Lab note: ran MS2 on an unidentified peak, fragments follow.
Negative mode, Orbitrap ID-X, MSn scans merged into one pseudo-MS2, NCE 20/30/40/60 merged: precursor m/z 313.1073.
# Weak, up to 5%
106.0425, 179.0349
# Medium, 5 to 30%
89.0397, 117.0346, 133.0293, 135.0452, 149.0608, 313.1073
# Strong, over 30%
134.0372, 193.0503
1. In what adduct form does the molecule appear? [M-H]-
2. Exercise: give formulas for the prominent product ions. 193.0503 C10H9O4-; 179.0349 C9H7O4-; 149.0608 C9H9O2-; 135.0452 C8H7O2-; 134.0372 C8H6O2-; 133.0293 C8H5O2-; 117.0346 C8H5O-; 89.0397 C7H5-
3. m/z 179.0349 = C9H7O4-
4. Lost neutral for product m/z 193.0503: C8H8O
5. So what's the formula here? C18H18O5
6. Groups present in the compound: ester, phenol, methoxy, benzene ring
7. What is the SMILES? COc1cc(C=CC(=O)OCCc2ccc(O)cc2)ccc1O
8. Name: p-Hydroxyphenethyl trans-ferulate
9. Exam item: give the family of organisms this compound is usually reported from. Apiaceae
